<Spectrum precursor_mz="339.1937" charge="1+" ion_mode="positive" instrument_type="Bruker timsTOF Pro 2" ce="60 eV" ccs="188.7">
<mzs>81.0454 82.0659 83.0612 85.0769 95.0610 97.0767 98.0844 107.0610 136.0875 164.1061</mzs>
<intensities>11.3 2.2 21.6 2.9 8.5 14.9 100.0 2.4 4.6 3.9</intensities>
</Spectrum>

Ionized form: [M+H]+. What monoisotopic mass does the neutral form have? 338.1855. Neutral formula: C18H22N6O. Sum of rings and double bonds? 11. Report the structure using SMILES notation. Cc1ccc(-c2noc(CN3CCN(Cc4ccn[nH]4)CC3)n2)cc1.
